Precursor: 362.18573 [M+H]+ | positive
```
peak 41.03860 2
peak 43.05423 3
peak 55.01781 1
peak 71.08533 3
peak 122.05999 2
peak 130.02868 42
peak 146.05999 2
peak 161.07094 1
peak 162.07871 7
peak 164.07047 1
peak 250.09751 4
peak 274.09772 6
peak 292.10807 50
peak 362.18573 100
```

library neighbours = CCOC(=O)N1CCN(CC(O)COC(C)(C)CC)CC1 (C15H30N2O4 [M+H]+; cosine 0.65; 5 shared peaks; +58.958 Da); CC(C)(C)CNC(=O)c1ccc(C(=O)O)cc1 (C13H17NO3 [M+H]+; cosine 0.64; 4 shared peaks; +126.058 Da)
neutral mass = 361.1790
candidate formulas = C22H23N3O2 (-1.6 ppm), C17H23F4N3O (+2.0 ppm), C15H23N9S (-3.5 ppm); 26 CHNOPSFCl formulas within 5 ppm
formula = C22H23N3O2
smiles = CC(C)CCN1C(=O)CCc2cc(NC(=O)c3ccc(C#N)cc3)ccc21
instrument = Orbitrap ID-X
collision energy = merged NCE 20/45/60
